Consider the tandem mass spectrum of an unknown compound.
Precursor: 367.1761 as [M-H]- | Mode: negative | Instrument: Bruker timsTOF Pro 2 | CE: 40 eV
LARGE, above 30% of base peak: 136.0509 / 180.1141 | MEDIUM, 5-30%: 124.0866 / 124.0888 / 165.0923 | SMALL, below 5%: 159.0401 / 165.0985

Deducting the [M-H]- adduct from the precursor gives 367.1761 + 1.0073 = 368.1834 Da.
Accurate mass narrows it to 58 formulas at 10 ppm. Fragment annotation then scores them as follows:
C13H21FN10O2 +0.2 ppm, 100%
C15H24F4N4O2 -0.4 ppm, 100%
C14H25N8O2P -1.2 ppm, 100%
C18H23F3N4O +2.7 ppm, 98%
Fragment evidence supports C18H23F3N4O and C13H21FN10O2 equally; accepted formula C18H23F3N4O at +2.7 ppm with RDBE 8.
Fragments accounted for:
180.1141 C9H14N3O-, loss of C9H8F3N
136.0509 C6H6N3O-, loss of C12H16F3N
124.0866 C6H10N3-, loss of C12H12F3NO
Assign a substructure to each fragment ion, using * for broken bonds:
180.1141 *C(C)C(=O)Nc1c(C)nn(C)c1C
124.0866 *Nc1c(C)nn(C)c1C
Structure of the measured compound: 2-[methyl({[4-(trifluoromethyl)phenyl]methyl})amino]-N-(1,3,5-trimethyl-1H-pyrazol-4-yl)propanamide, C18H23F3N4O, Cc1nn(C)c(C)c1NC(=O)C(C)N(C)Cc1ccc(C(F)(F)F)cc1.
